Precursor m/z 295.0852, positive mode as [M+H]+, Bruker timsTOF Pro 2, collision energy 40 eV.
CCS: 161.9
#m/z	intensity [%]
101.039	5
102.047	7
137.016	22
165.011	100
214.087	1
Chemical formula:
C14H15ClN2O3
Structure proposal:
NC(=O)C1CC(O)CN1Cc1c(Cl)oc2ccccc12
